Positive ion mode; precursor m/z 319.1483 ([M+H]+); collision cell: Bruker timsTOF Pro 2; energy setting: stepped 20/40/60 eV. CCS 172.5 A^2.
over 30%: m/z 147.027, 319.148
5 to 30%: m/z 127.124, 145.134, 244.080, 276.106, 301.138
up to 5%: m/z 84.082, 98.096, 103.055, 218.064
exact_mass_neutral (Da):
318.1402
Precursor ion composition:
C17H23N2O2S+
Exercise: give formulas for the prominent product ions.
301.138 C17H21N2OS+; 276.106 C15H18NO2S+; 147.027 C9H7S+; 145.134 C7H17N2O+; 127.124 C7H15N2+
Molecular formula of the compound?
C17H22N2O2S
Suggested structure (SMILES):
CC(O)CN1CCN(C(=O)Cc2csc3ccccc23)CC1
Putative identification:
2-(1-benzothiophen-3-yl)-1-[4-(2-hydroxypropyl)piperazin-1-yl]ethan-1-one
